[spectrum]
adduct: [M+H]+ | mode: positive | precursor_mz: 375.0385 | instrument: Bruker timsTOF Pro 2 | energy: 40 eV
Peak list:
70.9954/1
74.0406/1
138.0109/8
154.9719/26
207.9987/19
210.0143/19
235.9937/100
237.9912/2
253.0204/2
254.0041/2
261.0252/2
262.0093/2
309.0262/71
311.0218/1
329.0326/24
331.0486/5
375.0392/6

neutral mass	374.0303
precursor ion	C15H14ClF2N2O3S+
fragments	331.0486 C14H14ClF2N2OS+, 329.0326 C14H12ClF2N2OS+, 309.0262 C14H11ClFN2OS+, 235.9937 C11H7ClNOS+, 210.0143 C10H9ClNS+, 207.9987 C10H7ClNS+
neutral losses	CO2 (carbon dioxide) to 331.0486; CH2O2 (formic acid (or H2O + CO)) to 329.0326
formula	C15H13ClF2N2O3S
rdbe	9
groups	carboxylic acid, amide, benzene ring, thiazole, aryl chloride
smiles	Cc1nc(-c2ccc(Cl)cc2)sc1C(=O)NC(CC(F)F)C(=O)O
